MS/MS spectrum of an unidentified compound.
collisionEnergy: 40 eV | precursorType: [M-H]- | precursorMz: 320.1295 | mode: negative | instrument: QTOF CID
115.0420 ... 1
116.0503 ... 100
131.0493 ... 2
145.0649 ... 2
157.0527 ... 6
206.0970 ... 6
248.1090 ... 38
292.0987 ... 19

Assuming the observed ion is [M-H]-, M is 320.1295 + 1.0073 = 321.1368 Da.
formula_candidates=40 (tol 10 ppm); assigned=C20H19NO3; error=+0.9 ppm; rdbe=12
Product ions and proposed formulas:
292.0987 C18H14NO3-, loss of ethylene (C2H4)
248.1090 C17H14NO-, loss of C3H4O2
157.0527 C10H7NO-, loss of C10H11O2
116.0503 C8H6N-, loss of C12H12O3
It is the C20H19NO3 compound drawn as O=C(O)c1ccc(CCC(=O)N2C3CCC2c2ccccc23)cc1.
Any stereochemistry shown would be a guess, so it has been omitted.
